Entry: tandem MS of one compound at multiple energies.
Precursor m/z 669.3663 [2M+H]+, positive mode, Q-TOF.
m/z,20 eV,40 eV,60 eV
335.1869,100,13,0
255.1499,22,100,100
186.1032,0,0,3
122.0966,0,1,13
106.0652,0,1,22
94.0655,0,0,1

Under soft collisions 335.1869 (C20H23N4O+) leads; under hard collisions 255.1499 (C16H19N2O+) leads.
For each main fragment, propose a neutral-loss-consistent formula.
335.1869 C20H23N4O+; 255.1499 C16H19N2O+; 122.0966 C8H12N+; 106.0652 C7H8N+
Formula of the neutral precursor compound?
C20H22N4O
Best-matching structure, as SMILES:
CCN(C(=O)Cc1ccc(NCc2ncc[nH]2)cc1)c1ccccc1
